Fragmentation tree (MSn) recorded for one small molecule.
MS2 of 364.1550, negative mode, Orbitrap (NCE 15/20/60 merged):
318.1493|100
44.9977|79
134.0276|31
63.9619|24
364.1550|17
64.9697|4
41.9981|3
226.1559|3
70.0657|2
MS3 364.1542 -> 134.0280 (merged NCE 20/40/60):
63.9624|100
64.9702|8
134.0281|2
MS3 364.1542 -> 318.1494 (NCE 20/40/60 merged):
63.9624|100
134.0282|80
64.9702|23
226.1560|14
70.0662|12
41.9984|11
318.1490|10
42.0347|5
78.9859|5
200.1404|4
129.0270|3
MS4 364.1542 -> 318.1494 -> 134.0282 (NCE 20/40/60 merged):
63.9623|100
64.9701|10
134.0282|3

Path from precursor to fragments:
C14H26N3O6S- -(C10H18N2O4)-> C4H8NO2S-
C14H26N3O6S- -(CH2O2)-> C13H24N3O4S- -(C9H16N2O2)-> C4H8NO2S-
adduct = [M+HCOO]-
formula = C13H25N3O4S
smiles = CC1(C)COCCN1CCNC(=O)N1CCS(=O)(=O)CC1
